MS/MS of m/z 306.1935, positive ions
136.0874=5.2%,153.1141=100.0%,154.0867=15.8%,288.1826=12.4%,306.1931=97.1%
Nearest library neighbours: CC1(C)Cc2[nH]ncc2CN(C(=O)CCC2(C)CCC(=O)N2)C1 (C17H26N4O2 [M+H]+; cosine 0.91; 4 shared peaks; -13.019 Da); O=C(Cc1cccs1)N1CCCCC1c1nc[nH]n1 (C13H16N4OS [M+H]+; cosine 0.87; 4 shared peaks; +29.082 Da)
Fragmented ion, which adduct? [M+H]+
Formula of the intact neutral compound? C15H23N5O2
Parent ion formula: C15H24N5O2+
Molecular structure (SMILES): Cc1nnc(CNC(=O)CC2CCCCNC2=O)n1C1CC1
Which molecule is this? N-[(4-cyclopropyl-5-methyl-4H-1,2,4-triazol-3-yl)methyl]-2-(2-oxoazepan-3-yl)acetamide
Which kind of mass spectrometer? Bruker timsTOF Pro 2
Collision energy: 20 eV
CCS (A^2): 171.4
